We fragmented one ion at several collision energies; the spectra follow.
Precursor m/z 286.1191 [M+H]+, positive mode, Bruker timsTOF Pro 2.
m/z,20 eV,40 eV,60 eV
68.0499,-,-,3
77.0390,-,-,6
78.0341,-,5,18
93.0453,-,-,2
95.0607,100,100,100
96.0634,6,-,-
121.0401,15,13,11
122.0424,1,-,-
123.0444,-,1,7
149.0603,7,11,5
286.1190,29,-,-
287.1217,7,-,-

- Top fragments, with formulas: 149.0603 C9H9O2+, 121.0401 C6H5N2O+, 95.0607 C5H7N2+, 78.0341 C5H4N+
- Identify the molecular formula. C15H15N3O3
- Candidate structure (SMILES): C(=O)(NCc1ccc2c(c1)OCCO2)Nc1ccncc1
